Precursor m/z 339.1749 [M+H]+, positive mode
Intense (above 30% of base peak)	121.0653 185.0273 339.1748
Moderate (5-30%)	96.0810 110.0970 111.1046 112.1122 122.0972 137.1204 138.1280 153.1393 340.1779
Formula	C17H26N2O3S
Fragments	185.0273 C8H9O3S+; 121.0653 C8H9O+; 110.0970 C7H12N+
Smiles	C1CC2(CCCN(C)C2)CN1S(=O)(=O)c1cccc(OCC)c1
Name	2-(3-ethoxybenzenesulfonyl)-7-methyl-2,7-diazaspiro[4.5]decane
Instrument	Bruker timsTOF Pro 2
Collision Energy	40 eV
Ccs	183.1
